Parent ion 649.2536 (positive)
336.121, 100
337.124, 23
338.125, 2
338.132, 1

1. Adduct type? [2M+Na]+
2. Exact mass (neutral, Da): 313.1314
3. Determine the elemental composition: C18H19NO4
4. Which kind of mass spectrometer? Bruker timsTOF Pro 2
5. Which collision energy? 20 eV
6. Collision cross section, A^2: 242.3
